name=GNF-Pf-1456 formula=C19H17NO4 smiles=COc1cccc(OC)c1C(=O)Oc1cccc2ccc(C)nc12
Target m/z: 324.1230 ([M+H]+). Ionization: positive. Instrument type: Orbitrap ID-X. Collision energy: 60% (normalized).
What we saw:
79.0541  4 = C6H7+, 107.0128  5, 107.0490  3 = C7H7O+, 122.0362  16 = C7H6O2+, 135.0440  3 = C8H7O2+, 150.0311  29 = C8H6O3+, 165.0546  100 = C9H9O3+, 168.0417  21 = C8H8O4+
